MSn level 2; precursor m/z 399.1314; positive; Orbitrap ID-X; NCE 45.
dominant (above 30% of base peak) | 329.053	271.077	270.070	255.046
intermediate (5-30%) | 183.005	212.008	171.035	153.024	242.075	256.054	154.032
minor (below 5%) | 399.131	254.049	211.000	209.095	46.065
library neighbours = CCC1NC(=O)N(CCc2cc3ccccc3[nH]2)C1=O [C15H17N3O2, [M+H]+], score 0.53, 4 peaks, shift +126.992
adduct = [M+H]+
formula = C20H22N4OS2
precursor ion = C20H23N4OS2+
fragments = 329.053 C15H13N4OS2+
groups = thioether, benzene ring, thiophene, pyrimidine
smiles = c1(=O)c2c(C)c(C)sc2n2c(SCCCCC)nnc2n1-c1ccccc1
